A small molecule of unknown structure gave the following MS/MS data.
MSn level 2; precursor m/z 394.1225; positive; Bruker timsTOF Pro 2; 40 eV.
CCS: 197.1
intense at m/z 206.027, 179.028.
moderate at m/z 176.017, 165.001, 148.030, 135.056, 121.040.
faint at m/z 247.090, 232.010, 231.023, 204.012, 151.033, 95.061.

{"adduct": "[M+H]+", "neutral_mass": "393.1147", "precursor_ion": "C21H20N3O3S+", "fragments": "206.027 C10H8NO2S+, 204.012 C10H6NO2S+, 176.017 C9H6NOS+, 135.056 C7H7N2O+, 121.040 C6H5N2O+", "formula": "C21H19N3O3S", "rdbe": "14", "groups": "amide; benzene ring; pyridine; thiazole", "smiles": "O=C(c1cnc(-c2ccc3c(c2)OCO3)s1)N(c1ccccn1)C1CCCC1"}
